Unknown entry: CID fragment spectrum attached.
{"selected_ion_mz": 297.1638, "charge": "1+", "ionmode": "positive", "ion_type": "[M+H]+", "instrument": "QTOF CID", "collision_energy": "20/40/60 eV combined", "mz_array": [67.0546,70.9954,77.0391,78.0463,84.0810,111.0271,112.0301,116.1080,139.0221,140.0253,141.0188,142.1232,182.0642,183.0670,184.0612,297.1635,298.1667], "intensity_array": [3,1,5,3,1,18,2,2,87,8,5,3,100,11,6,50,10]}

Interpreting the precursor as [M+H]+ gives M = 297.1638 - 1.0073, i.e. 296.1565 Da.
Of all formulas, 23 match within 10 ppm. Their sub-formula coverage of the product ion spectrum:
C13H18F2N6 +1.4 ppm, 77%
C15H24N2O2S +2.3 ppm, 85%
C10H19F3N6O -2.4 ppm, 75%
C12H22F2N2O4 +5.9 ppm, 82%
In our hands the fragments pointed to C15H24N2O2S: +2.3 ppm, RDBE 5.
Subformula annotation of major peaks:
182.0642 C9H12NOS+, loss of C6H13NO
142.1232 C8H16NO+, loss of C7H9NOS
139.0221 C7H7OS+, loss of C8H18N2O
111.0271 C6H7S+, loss of C9H18N2O2
77.0391 C6H5+, loss of C9H20N2O2S
67.0546 C5H7+, loss of C10H18N2O2S
Each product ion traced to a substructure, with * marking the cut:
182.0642 *CCNC(=O)c1cc(C)sc1C
142.1232 *CCN1CCC(OC)CC1
139.0221 *C(=O)c1cc(C)sc1C
111.0271 *c1cc(C)sc1C
Compound: COC1CCN(CCNC(=O)c2cc(C)sc2C)CC1; Formula: C15H24N2O2S
